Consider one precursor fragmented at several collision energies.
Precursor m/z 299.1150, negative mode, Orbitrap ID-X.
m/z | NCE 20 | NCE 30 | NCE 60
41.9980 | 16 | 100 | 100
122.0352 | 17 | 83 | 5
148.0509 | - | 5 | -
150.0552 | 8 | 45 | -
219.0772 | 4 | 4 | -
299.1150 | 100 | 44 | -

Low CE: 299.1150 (C15H15N4O3-) most intense. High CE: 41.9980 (CNO-) most intense.
1. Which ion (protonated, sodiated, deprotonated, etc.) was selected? [M-H]-
2. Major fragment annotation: 150.0552 C8H8NO2-; 122.0352 C5H4N3O-; 41.9980 CNO-
3. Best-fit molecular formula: C15H16N4O3
4. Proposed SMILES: O(C)c1cccc(C(=O)NCCNC(=O)c2cnccn2)c1
